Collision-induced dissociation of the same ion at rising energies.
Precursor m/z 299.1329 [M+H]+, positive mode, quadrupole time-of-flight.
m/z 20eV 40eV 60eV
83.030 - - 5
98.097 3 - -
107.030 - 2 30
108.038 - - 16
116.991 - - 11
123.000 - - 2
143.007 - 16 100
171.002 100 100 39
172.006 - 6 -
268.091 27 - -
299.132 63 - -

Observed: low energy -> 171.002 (C8H5ClFO+) base peak; high energy -> 143.007 (C7H5ClF+) base peak.
Formula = C15H20ClFN2O
Smiles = CNCC1CCN(C(=O)c2cc(C)c(F)cc2Cl)CC1
